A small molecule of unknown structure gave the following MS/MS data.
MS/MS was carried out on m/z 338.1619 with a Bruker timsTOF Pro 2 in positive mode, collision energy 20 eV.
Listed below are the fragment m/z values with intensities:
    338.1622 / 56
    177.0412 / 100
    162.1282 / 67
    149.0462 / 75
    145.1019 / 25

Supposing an [M+H]+ ion, M works out to 338.1619 - 1.0073 = 337.1546 Da.
Elemental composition C18H19N5O2 (+2.2 ppm, RDBE 12), picked from 37 formulas within 10 ppm.
Fragment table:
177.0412 C7H5N4O2+, loss of C11H15N
162.1282 C11H16N+, loss of C7H4N4O2
149.0462 C6H5N4O+, loss of C12H15NO
145.1019 C11H13+, loss of C7H7N5O2
Candidate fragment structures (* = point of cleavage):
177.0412 *C(=O)Cn1ncn2nccc2c1=O
162.1282 *N1CCCC1c1ccccc1C
149.0462 *Cn1ncn2nccc2c1=O
145.1019 *CCCC(*)c1ccccc1C
ID: Cc1ccccc1C1CCCN1C(=O)Cn1ncn2nccc2c1=O  FORMULA: C18H19N5O2
